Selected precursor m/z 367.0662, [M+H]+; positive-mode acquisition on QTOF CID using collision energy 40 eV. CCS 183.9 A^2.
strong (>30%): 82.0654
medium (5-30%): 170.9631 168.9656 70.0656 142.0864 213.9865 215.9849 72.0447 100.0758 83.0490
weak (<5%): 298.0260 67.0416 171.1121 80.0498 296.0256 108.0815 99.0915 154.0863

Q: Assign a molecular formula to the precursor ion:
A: C16H20BrN2O3+
Q: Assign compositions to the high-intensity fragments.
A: 213.9865 C8H9BrNO+; 168.9656 C7H6Br+; 142.0864 C7H12NO2+; 82.0654 C5H8N+; 70.0656 C4H8N+
Q: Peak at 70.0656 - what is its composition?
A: C4H8N+
Q: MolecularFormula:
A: C16H19BrN2O3
Q: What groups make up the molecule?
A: amide; lactam; benzene ring; piperidine; aryl bromide
Q: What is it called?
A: 8-[2-(4-bromophenyl)acetyl]-2-methyl-1-oxa-4,8-diazaspiro[4.5]decan-3-one
Q: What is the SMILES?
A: C(C(=O)N1CCC2(CC1)NC(=O)C(C)O2)c1ccc(Br)cc1
